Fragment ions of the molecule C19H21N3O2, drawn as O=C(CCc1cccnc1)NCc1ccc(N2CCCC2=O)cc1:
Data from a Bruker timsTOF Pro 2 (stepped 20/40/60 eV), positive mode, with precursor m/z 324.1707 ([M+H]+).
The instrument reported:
69.033 (34, C4H5O+), 91.054 (21, C7H7+), 106.065 (251, C7H8N+), 118.066 (30, C8H8N+), 119.073 (43, C8H9N+), 131.086 (84, C10H11+), 134.060 (27, C8H8NO+), 144.081 (22, C10H10N+), 146.096 (31, C10H12N+), 162.092 (49, C10H12NO+), 163.088 (40, C9H11N2O+), 174.092 (999, C11H12NO+), 324.171 (724, C19H22N3O2+)
